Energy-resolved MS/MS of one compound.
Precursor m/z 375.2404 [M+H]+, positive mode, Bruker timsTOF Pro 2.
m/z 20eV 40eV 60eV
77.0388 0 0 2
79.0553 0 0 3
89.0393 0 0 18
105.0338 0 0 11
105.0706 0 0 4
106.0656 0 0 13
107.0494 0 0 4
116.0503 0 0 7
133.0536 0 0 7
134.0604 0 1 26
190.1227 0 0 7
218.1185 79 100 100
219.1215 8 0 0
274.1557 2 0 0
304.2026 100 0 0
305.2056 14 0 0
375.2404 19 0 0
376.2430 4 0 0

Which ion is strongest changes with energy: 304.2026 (C17H26N3O2+) at the low end, 218.1185 (C13H16NO2+) at the high end.
{"formula": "C20H30N4O3", "smiles": "CCNC(=O)N1CCN(C(=O)c2ccc(CNC(=O)C(C)(C)C)cc2)CC1"}
